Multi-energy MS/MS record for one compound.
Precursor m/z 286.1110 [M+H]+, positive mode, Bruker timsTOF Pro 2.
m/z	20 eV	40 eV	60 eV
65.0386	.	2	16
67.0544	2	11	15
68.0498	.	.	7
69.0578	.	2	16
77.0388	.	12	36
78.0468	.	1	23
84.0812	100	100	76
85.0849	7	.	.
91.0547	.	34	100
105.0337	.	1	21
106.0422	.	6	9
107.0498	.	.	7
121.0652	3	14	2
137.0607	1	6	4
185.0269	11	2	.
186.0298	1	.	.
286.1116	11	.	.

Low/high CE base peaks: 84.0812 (C5H10N+) / 91.0547 (C7H7+).
FORMULA: C13H19NO4S
SMILES: COc1ccc(S(=O)(=O)NCC2CCCO2)cc1C
